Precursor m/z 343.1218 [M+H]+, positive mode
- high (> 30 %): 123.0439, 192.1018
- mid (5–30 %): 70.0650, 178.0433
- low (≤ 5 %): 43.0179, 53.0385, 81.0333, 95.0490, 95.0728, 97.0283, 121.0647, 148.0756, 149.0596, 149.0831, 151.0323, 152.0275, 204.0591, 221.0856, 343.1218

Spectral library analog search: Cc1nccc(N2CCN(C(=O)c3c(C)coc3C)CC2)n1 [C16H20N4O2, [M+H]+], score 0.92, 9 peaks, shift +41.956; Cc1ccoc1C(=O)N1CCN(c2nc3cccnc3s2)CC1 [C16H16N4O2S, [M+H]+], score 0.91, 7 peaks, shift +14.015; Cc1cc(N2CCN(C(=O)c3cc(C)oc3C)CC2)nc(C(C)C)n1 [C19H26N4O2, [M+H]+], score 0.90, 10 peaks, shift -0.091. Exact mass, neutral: 342.1150. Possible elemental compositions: C17H18N4O2S (-1.5 ppm), C12H18F4N4OS (+2.3 ppm), C18H19N2O3P (+3.5 ppm), C10H18N10S2 (-3.5 ppm), C17H15FN4O3 (+5.0 ppm); 37 CHNOPSFCl formulas within 5 ppm. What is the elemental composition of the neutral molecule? C17H18N4O2S. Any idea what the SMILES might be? Cc1cc(C(=O)N2CCN(c3ncnc4ccsc34)CC2)c(C)o1. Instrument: Orbitrap ID-X. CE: NCE 45.
